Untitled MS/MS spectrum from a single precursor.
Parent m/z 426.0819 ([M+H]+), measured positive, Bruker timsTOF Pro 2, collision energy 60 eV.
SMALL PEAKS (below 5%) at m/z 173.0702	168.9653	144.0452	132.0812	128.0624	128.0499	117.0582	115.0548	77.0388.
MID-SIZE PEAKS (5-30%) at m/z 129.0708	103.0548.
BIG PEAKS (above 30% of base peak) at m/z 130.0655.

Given [M+H]+, one obtains M = 426.0819 - 1.0073 = 425.0746 Da.
Allowing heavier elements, C21H20BrN3O2 fits at +1.7 ppm (RDBE 13).
Peak-by-peak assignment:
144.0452 C9H6NO+, loss of C12H15BrN2O
132.0812 C9H10N+, loss of C12H11BrN2O2
130.0655 C9H8N+, loss of C12H13BrN2O2; indolylmethyl (quinolinium)
129.0708 C10H9+, loss of C11H12BrN3O2
103.0548 C8H7+, loss of C13H14BrN3O2
Identified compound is 1-{2-[2-(3-bromophenyl)pyrrolidin-1-yl]-2-oxoethyl}-1H-indole-3-carboxamide; C21H20BrN3O2; NC(=O)c1cn(CC(=O)N2CCCC2c2cccc(Br)c2)c2ccccc12
